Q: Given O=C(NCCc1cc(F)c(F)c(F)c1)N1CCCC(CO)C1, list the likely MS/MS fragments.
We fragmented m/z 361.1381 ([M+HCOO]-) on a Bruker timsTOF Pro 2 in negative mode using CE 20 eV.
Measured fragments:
157.0985 999 C7H13N2O2-
295.1263 141 C15H17F2N2O2-
315.1327 919 C15H18F3N2O2-
Collision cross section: 178.6
